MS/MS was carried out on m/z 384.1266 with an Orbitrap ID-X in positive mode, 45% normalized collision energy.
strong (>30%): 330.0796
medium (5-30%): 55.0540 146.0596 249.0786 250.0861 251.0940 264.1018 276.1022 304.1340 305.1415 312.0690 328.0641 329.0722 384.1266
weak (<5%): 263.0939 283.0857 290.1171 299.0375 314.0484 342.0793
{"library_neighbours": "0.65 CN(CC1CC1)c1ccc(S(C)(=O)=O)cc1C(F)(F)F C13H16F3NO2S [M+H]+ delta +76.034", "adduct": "[M+H]+", "neutral_mass": "383.1191", "formula": "C21H21NO4S", "fragments": "330.0796 C17H16NO4S+, 328.0641 C17H14NO4S+, 276.1022 C18H14NO2+, 264.1018 C17H14NO2+, 251.0940 C16H13NO2+, 250.0861 C16H12NO2+, 249.0786 C16H11NO2+, 55.0540 C4H7+", "smiles": "Cn1cc(-c2cc(S(C)(=O)=O)ccc2OCC2CC2)c2ccccc2c1=O", "name": "Trotabresib"}
